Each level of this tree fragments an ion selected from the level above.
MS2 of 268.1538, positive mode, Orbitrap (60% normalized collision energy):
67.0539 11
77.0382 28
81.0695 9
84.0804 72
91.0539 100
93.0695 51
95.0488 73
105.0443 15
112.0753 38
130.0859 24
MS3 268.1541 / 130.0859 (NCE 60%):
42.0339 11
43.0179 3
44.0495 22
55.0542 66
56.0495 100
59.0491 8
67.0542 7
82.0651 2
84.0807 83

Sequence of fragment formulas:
C14H22NO4+, minus C8H10O2 gives C6H12NO2+
{"adduct": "[M+H]+", "formula": "C14H21NO4", "smiles": "O=C(O)C1CCCN(C(=O)C2CC23CCOCC3)C1"}
